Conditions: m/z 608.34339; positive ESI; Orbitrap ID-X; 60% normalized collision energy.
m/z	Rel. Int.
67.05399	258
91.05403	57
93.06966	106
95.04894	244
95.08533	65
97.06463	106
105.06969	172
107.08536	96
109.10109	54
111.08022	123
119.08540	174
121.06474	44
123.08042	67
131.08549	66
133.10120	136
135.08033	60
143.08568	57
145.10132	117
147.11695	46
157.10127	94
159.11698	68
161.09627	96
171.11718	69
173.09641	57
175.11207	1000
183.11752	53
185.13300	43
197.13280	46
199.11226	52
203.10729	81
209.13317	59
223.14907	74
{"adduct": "[M+NH4]+", "neutral_mass": "590.3091", "formula": "C32H46O10", "fragments": "175.11207 C12H15O+; 95.04894 C6H7O+; 67.05399 C5H7+", "class": "Lipids and lipid-like molecules > Prenol lipids > Triterpenoids", "smiles": "CC(=O)OC(C)(C)C=CC(=O)C(C)(O)C1C(O)CC2(C)C3CC=C(C(C)(C)C(=O)O)C(CC(=O)O)C3(C)C(=O)CC12C"}
